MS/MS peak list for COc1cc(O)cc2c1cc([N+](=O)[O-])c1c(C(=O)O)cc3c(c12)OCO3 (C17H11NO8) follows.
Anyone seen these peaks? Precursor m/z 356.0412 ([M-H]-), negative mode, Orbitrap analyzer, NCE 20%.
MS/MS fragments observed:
    '239.0340': 3
    '253.0133': 6
    '266.0576': 53 [C16H10O4-]
    '269.0446': 15 [C15H9O5-]
    '282.0526': 21 [C16H10O5-]
    '310.0474': 100 [C17H10O6-]
